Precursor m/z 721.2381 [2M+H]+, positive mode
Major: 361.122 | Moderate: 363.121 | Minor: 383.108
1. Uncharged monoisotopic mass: 360.1144
2. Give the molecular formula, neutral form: C18H20N2O4S
3. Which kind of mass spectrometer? Bruker timsTOF Pro 2
4. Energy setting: 20 eV
5. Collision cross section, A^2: 252.1
